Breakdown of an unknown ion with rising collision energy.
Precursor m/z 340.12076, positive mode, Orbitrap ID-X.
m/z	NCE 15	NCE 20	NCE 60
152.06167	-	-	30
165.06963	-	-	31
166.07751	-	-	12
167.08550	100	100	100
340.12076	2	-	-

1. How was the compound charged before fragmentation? [M+H]+
2. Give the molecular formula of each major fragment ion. 167.08550 C13H11+, 166.07751 C13H10+, 165.06963 C13H9+
3. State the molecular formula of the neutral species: C19H18ClN3O
4. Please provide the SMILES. c1ccccc1C(NC(=O)c1nn(C)c(C)c1Cl)c1ccccc1
